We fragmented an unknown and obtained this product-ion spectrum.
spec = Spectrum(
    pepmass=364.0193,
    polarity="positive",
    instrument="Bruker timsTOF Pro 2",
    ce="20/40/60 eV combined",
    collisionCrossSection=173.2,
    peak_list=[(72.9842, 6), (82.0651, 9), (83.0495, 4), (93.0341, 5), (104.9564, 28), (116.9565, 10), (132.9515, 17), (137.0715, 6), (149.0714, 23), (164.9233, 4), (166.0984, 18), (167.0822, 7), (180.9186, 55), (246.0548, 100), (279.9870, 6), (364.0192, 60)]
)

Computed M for [M+H]+: 364.0193 - 1.0073 = 363.0120
formula_candidates=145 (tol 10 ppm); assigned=C12H14ClN3O4S2; error=+1.6 ppm; rdbe=7
Can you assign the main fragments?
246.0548 C8H12N3O4S+, loss of C4H3ClS
180.9186 C4H2ClO2S2+, loss of C8H13N3O2
167.0822 C8H11N2O2+, loss of C4H4ClNO2S2
166.0984 C8H12N3O+, loss of C4H3ClO3S2
149.0714 C8H9N2O+, loss of C4H6ClNO3S2
116.9565 C4H2ClS+, loss of C8H13N3O4S
82.0651 C5H8N+, loss of C7H7ClN2O4S2
Parts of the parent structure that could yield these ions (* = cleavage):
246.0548 *S(=O)(=O)NCC1CCC(c2nc(C)no2)O1
180.9186 *S(=O)(=O)c1ccc(Cl)s1
167.0822 *CC1CCC(c2nc(C)no2)O1
116.9565 *c1ccc(Cl)s1
Hence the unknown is Cc1noc(C2CCC(CNS(=O)(=O)c3ccc(Cl)s3)O2)n1, corresponding to C12H14ClN3O4S2.
